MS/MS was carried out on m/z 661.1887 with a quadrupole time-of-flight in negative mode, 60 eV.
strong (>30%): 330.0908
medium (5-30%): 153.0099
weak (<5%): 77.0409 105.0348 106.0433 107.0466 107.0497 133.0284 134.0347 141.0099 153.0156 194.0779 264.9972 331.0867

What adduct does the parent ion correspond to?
[2M-H]-
Exact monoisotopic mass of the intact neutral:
331.0975
What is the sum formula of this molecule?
C18H18ClNO3
Give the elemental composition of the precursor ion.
C36H35Cl2N2O6-
Give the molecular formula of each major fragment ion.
330.0908 C18H17ClNO3-; 133.0284 C8H5O2-; 107.0497 C7H7O-
Putative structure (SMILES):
O=C(Cc1ccc(O)cc1)N1CCOC(c2cccc(Cl)c2)C1
